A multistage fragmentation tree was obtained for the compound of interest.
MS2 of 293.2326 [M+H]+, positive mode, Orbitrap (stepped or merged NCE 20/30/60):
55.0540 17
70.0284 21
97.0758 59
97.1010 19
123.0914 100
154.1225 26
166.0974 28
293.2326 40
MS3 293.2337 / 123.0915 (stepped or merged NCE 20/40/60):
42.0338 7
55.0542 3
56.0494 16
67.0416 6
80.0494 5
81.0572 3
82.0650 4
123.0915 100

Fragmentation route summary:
C16H29N4O+, minus C9H18N2O gives C7H11N2+
Formula: C16H28N4O
Smiles: Cc1c(C(C)NC(=O)N(C)CC2CCCCC2)cnn1C
Name: 1-(cyclohexylmethyl)-3-[1-(1,5-dimethyl-1H-pyrazol-4-yl)ethyl]-1-methylurea
